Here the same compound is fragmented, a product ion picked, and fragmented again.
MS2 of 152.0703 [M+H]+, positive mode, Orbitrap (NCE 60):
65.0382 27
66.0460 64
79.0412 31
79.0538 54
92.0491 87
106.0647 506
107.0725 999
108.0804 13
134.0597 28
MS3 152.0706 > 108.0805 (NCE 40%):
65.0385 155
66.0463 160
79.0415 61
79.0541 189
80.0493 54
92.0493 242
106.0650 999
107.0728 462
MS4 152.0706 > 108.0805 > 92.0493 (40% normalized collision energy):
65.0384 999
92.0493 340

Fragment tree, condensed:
C8H10NO2+ -(CO2)-> C7H10N+ -(CH4)-> C6H6N+
1. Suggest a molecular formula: C8H9NO2
2. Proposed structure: Cc1ncccc1CC(=O)O
3. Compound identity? 2-(2-methylpyridin-3-yl)acetic acid
